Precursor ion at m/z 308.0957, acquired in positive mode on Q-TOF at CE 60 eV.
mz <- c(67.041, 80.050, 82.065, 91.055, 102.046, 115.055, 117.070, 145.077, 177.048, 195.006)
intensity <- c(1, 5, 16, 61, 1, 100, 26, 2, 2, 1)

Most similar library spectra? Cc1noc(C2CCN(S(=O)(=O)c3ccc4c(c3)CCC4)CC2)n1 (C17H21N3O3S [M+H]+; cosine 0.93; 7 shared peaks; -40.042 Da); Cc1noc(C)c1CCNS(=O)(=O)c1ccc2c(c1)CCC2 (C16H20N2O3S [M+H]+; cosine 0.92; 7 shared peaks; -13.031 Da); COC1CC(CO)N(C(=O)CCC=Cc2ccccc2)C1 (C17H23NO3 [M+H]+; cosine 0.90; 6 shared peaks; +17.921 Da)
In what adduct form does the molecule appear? [M+H]+
Anyone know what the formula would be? C15H17NO4S
Top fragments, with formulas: 117.070 C9H9+, 115.055 C9H7+, 91.055 C7H7+, 82.065 C5H8N+, 80.050 C5H6N+
Diagnostic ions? 91.055 = benzyl/tropylium
Proposed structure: C#CCCC(NS(=O)(=O)c1ccc2c(c1)CCC2)C(=O)O
What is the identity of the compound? (2S)-2-(2,3-dihydro-1H-indene-5-sulfonamido)hex-5-ynoic acid
